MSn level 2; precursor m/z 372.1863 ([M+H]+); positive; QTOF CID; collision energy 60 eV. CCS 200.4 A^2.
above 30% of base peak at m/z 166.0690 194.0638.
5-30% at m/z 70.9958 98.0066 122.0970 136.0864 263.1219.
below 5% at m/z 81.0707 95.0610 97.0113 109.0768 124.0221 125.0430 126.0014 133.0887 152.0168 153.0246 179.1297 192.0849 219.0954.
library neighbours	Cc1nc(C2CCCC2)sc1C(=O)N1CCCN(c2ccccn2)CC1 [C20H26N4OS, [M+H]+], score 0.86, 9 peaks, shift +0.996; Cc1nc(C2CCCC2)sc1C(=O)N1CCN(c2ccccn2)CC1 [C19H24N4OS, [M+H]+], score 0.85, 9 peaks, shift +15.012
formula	C19H25N5OS
smiles	Cc1nccc(N2CCN(C(=O)c3sc(C4CCCC4)nc3C)CC2)n1
